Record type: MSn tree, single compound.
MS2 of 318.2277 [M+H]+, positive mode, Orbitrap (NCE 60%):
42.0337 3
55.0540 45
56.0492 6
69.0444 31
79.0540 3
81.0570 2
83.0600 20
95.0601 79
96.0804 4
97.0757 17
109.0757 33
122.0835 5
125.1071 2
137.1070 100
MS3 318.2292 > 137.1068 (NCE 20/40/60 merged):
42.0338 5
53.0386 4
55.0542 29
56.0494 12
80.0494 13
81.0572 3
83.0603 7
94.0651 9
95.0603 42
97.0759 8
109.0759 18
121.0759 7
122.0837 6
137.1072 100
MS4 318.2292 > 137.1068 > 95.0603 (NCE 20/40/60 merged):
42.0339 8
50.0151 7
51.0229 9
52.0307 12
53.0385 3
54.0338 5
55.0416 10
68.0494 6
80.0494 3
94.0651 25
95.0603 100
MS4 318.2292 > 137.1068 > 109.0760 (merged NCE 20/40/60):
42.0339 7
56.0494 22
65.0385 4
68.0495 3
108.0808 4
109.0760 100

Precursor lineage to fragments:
C17H28N5O+ -(C9H15N3O)-> C8H13N2+ -(C3H6)-> C5H7N2+
C17H28N5O+ -(C9H15N3O)-> C8H13N2+ -(C2H4)-> C6H9N2+
Determine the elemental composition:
C17H27N5O
Q: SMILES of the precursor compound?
n1(CC2CC(O)C(NCc3c(C(C)C)cnn3C)C2)ccnc1
